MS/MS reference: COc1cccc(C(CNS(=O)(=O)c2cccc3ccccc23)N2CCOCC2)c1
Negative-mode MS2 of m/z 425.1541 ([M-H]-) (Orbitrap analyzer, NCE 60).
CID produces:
191.0163 100 [C10H7O2S-]
148.0760 36 [C9H10NO-]
126.0108 28
132.0447 18 [C8H6NO-]
142.0653 14 [C10H8N-]
177.0001 11
41.9980 8
143.0498 7
